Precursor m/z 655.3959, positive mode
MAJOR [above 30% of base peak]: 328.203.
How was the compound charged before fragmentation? [2M+H]+. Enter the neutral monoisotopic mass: 327.1947. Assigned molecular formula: C19H25N3O2. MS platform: Bruker timsTOF Pro 2. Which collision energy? 20 eV. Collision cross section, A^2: 259.6.
